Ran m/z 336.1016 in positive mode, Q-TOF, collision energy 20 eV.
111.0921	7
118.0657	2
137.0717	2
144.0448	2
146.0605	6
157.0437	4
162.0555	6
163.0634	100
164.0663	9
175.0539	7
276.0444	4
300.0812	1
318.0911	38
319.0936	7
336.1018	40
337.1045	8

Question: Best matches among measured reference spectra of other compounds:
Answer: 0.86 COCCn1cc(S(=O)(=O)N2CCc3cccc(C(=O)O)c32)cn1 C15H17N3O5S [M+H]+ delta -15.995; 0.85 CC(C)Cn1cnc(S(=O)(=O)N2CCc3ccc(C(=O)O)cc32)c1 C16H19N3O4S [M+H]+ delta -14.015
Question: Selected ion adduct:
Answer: [M+H]+
Question: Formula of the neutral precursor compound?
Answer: C15H17N3O4S
Question: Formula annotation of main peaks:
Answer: 318.0911 C15H16N3O3S+; 163.0634 C9H9NO2+; 162.0555 C9H8NO2+; 146.0605 C9H8NO+; 111.0921 C6H11N2+
Question: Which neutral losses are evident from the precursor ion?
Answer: H2O (water) to 318.0911
Question: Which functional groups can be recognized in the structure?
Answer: carboxylic acid, aniline nitrogen, sulfonamide, benzene ring, imidazole
Question: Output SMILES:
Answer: CC(C)n1cnc(S(=O)(=O)N2CCc3c(C(=O)O)cccc32)c1
